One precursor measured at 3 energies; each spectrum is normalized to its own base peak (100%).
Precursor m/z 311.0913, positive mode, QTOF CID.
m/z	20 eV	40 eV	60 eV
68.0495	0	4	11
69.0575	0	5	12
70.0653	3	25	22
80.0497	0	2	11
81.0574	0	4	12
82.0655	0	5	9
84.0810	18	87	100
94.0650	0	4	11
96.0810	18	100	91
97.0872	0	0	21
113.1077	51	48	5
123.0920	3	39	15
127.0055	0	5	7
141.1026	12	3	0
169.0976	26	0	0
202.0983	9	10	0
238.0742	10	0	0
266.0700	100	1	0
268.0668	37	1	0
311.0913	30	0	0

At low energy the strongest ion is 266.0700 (C12H13ClN3O2+), but at high energy 84.0810 (C5H10N+) outgrows it.
- What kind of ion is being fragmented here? [M+H]+
- Assign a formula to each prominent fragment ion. 266.0700 C12H13ClN3O2+; 238.0742 C11H13ClN3O+; 202.0983 C11H12N3O+; 141.1026 C7H13N2O+; 123.0920 C7H11N2+; 113.1077 C6H13N2+; 96.0810 C6H10N+; 94.0650 C6H8N+
- Predicted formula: C13H15ClN4O3
- What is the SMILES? NC1CCCCN(Cc2nc(-c3ccc(Cl)o3)no2)C1=O
- Annotated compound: 3-amino-1-{[3-(5-chlorofuran-2-yl)-1,2,4-oxadiazol-5-yl]methyl}azepan-2-one
